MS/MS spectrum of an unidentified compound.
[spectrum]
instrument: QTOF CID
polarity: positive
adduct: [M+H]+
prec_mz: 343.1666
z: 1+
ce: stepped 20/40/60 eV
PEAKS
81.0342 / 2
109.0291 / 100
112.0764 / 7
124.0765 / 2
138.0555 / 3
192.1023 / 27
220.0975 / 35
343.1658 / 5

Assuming [M+H]+, what neutral mass results? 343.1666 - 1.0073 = 342.1593 Da.
With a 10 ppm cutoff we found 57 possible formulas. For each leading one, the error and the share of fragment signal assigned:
C16H23FN2O5 +0.7 ppm, 100%
C12H22N8O2S +2.0 ppm, 100%
C19H22N2O4 +4.0 ppm, 100%
C16H26N2O4S -5.9 ppm, 100%
Result: C19H22N2O4 (+4.0 ppm, RDBE 10). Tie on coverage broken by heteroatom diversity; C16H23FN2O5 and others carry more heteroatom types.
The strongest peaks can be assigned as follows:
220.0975 C12H14NO3+, loss of C7H9NO
192.1023 C11H14NO2+, loss of C8H9NO2
112.0764 C6H10NO+, loss of C13H13NO3
109.0291 C6H5O2+, loss of C13H18N2O2
Assign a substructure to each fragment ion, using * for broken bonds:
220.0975 *C(=O)C1CCN(C(=O)c2occc2C)CC1
192.1023 *C1CCN(C(=O)c2occc2C)CC1
109.0291 *C(=O)c1occc1C
Verdict: COc1ccccc1NC(=O)C1CCN(C(=O)c2occc2C)CC1 (formula C19H22N2O4).
